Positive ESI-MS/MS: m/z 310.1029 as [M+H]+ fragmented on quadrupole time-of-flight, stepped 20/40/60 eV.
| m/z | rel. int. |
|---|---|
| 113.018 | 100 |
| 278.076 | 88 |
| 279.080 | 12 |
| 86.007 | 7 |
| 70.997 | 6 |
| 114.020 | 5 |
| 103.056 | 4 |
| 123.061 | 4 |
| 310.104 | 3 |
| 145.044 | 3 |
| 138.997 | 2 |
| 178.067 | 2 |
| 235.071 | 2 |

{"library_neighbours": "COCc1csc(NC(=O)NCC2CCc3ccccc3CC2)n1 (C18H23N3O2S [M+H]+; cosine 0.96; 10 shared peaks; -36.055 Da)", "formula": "C14H16FN3O2S", "fragments": "278.076 C13H13FN3OS+, 123.061 C8H8F+", "smiles": "COCc1csc(NC(=O)NCCc2ccccc2F)n1"}
